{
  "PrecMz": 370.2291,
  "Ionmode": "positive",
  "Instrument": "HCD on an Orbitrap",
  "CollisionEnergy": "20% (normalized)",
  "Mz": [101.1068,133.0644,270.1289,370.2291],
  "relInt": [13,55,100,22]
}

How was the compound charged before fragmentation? [M+H]+
Exact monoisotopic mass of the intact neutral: 369.2216
Formula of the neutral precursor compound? C22H28FN3O
Product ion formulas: 270.1289 C17H17FNO+; 133.0644 C9H9O+; 101.1068 C5H13N2+
Proposed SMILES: C1CN(C(CNC(=O)c2ccc(C)c(C)c2)c2ccc(F)cc2)CCN1C
